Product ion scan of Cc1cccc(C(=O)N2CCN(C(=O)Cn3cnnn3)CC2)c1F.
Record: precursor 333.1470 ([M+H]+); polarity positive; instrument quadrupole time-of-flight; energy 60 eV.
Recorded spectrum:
    83.030:261
    89.040:30
    109.046:1000 [C7H6F+]
    137.040:746 [C8H6FO+]
Collision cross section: 171.3
